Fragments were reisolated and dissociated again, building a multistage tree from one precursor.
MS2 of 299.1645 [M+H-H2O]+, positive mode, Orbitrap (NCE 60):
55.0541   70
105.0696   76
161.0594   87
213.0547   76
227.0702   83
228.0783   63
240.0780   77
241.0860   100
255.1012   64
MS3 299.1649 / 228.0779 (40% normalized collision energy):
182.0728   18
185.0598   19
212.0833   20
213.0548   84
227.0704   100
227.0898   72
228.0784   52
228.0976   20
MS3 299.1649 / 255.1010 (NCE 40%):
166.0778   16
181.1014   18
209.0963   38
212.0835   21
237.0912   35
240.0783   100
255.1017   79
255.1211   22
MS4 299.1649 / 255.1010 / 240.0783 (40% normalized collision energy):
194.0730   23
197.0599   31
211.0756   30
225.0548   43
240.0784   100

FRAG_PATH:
C19H23O3+, minus C5H11 gives C14H12O3+
C19H23O3+, minus C3H8 gives C16H15O3+, minus CH3 gives C15H12O3+
Neutral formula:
C19H24O4
What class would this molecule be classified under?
Organooxygen compounds / Carbonyl compounds
Identify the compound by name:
6-[(3E,5E,7S)-5,7-dimethyl-2-oxonona-3,5-dienyl]-2,4-dihydroxy-3-methylbenzaldehyde
Best-matching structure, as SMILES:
CCC(C)C=C(C)C=CC(=O)Cc1cc(O)c(C)c(O)c1C=O
